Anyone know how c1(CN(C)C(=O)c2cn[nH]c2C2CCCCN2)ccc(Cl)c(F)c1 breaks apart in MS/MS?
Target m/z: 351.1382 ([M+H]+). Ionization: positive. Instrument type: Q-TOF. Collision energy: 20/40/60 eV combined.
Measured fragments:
strong (>30%): 143.006 [C7H5ClF+] 178.098 [C9H12N3O+] 351.139 [C17H21ClFN4O+]
medium (5-30%): 106.066 [C7H8N+] 133.076 [C8H9N2+] 135.056 [C7H7N2O+] 161.071 [C9H9N2O+] 174.048 [C8H10ClFN+]
weak (<5%): 80.050 107.061 [C6H7N2+] 132.069 [C8H8N2+] 150.067 [C7H8N3O+] 150.103 [C8H12N3+] 160.087 [C9H10N3+]
CCS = 184.2
